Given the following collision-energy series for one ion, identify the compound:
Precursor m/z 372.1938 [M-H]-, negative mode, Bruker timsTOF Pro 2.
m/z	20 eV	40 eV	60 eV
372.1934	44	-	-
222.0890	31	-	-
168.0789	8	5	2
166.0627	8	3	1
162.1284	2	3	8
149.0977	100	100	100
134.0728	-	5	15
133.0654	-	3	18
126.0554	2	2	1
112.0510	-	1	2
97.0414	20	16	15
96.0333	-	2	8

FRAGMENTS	222.0890 C10H12N3O3-; 149.0977 C10H13O-; 134.0728 C7H8N3-; 133.0654 C9H9O-; 97.0414 C4H5N2O-
FORMULA	C20H27N3O4
SMILES	Cc1cc(NC(=O)CN(C)C(=O)C(C)Oc2ccc(C(C)(C)C)cc2)no1
